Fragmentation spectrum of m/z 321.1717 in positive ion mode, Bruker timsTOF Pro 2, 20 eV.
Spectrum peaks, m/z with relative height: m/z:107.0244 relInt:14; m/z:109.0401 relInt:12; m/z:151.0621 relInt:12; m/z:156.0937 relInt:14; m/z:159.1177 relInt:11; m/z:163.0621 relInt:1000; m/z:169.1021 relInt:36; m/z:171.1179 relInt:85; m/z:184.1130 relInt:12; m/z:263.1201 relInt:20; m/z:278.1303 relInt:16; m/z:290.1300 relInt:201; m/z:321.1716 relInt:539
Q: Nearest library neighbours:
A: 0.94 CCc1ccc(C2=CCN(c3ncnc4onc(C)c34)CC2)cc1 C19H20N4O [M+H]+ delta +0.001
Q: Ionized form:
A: [M+H]+
Q: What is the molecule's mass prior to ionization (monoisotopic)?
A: 320.1637
Q: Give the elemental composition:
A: C19H20N4O
Q: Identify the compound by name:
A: 4-(3,5-dimethylphenyl)-1-{3-methyl-[1,2]oxazolo[5,4-d]pyrimidin-4-yl}-1,2,3,6-tetrahydropyridine
Q: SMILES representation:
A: Cc1cc(C)cc(C2=CCN(c3ncnc4onc(C)c34)CC2)c1
